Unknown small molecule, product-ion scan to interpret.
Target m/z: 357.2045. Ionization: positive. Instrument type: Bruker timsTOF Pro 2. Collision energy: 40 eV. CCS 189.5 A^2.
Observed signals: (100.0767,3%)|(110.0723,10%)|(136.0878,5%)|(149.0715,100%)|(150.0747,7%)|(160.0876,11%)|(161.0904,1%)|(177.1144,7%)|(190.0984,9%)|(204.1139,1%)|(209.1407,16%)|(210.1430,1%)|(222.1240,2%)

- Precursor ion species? [M+H]+
- Give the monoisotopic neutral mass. 356.1961
- State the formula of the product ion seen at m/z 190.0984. C10H12N3O+
- Which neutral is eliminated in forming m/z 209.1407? C8H8N2O
- Suggest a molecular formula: C18H24N6O2
- Compound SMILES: COC1CC(c2nc(C3CC3)n[nH]2)N(C(=O)c2[nH]nc3c2CCCC3)C1
